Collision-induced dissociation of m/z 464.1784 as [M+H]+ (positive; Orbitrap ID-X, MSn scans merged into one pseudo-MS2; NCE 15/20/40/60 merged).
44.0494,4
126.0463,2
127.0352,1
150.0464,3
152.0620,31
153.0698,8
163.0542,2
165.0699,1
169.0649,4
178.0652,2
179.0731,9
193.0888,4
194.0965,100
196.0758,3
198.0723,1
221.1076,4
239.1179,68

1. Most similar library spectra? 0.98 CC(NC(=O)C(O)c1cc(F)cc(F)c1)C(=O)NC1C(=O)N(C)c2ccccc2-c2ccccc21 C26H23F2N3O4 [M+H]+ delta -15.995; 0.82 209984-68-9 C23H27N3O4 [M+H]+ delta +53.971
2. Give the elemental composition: C26H23F2N3O3
3. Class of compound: Organic acids and derivatives > Carboxylic acids and derivatives > Amino acids, peptides, and analogues
4. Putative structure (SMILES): CC(NC(=O)Cc1cc(F)cc(F)c1)C(=O)NC1C(=O)N(C)c2ccccc2-c2ccccc21
